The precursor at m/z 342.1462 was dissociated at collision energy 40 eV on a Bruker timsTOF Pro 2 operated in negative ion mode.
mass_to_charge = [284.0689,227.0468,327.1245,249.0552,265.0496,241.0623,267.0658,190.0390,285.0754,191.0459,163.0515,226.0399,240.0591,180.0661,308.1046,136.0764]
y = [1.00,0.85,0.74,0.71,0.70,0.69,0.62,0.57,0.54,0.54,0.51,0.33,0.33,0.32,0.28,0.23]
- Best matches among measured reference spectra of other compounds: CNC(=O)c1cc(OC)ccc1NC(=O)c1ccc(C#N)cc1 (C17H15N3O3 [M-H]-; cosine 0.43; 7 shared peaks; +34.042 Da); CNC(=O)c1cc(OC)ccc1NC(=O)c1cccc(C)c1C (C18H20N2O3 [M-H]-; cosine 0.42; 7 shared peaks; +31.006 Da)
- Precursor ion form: [M-H]-
- Formula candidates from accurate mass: C18H21N3O4 (+0.8 ppm), C16H26NO5P (-4.0 ppm), C21H23ClFN (+9.2 ppm); 52 CHNOPSFCl formulas within 10 ppm
- What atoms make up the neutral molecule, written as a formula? C18H21N3O4
- What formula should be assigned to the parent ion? C18H20N3O4-
- Identify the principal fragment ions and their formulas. 327.1245 C17H17N3O4-; 285.0754 C14H11N3O4-; 284.0689 C14H10N3O4-; 241.0623 C13H9N2O3-; 191.0459 C9H7N2O3-
- Putative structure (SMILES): CNC(=O)c1cc(OC)ccc1NC(=O)c1ccc(OC(C)C)nc1
- Identity: N-[4-methoxy-2-(methylcarbamoyl)phenyl]-6-(propan-2-yloxy)pyridine-3-carboxamide
